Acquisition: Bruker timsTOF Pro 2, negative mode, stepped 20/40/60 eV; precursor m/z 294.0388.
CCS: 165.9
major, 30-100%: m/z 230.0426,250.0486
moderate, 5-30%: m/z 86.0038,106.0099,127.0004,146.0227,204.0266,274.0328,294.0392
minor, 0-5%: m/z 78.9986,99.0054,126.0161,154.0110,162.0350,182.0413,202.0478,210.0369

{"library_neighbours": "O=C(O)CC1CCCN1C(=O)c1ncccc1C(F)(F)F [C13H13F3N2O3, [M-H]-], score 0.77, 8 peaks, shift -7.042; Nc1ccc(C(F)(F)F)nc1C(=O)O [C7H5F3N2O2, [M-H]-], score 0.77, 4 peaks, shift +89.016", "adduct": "[M-H]-", "formula": "C14H8F3NO3", "smiles": "c1cc(C(=O)O)cc(C(=O)Nc2cc(F)c(F)cc2F)c1"}
